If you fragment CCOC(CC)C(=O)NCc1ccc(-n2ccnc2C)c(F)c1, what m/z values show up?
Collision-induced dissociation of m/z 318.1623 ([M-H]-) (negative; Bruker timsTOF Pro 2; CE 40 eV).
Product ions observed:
(155.060 242) (C10H7N2-)
(175.068 999) (C10H8FN2-)
(182.070 21) (C11H8N3-)
(224.081 23) (C13H10N3O-)
